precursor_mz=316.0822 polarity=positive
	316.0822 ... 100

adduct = [M+H]+
formula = C14H13ClF3N3
instrument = Orbitrap ID-X
collision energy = NCE 20%
